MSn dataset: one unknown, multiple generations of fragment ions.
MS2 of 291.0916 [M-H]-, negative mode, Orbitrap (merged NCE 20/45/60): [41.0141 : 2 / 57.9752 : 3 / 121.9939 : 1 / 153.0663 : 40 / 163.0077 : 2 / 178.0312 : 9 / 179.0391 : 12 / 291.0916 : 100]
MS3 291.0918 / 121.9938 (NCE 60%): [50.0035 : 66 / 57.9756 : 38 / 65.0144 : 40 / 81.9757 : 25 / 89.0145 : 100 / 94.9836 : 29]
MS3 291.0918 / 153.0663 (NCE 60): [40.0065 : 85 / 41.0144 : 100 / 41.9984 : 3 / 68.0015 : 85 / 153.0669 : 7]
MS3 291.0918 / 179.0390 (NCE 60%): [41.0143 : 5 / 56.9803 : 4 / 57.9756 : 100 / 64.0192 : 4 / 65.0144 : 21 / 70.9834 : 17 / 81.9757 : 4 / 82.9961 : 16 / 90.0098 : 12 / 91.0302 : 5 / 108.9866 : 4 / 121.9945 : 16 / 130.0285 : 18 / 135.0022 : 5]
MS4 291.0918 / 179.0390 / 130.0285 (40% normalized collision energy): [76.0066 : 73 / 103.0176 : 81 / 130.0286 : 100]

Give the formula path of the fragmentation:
C13H15N4O2S-, minus C8H13N2O2 gives C5H2N2S-
C13H15N4O2S-, minus C6H8O2 gives C7H7N4S-
Q: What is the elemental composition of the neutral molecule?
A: C13H16N4O2S
Q: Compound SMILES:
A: Cn1cc(-c2csc(NC(=O)C3CCOCC3)n2)cn1
